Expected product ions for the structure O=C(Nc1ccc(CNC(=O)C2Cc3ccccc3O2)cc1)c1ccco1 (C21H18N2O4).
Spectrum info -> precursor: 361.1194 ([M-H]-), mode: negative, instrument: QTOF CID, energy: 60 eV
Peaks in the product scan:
idx  Ion m/z  Rel. Int. %  assignment
1  107.050  4  C7H7O-
2  117.035  7  C8H5O-
3  119.050  100  C8H7O-
4  144.042  2
5  144.047  9  C9H6NO-
6  162.053  3
CCS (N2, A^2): 194.8
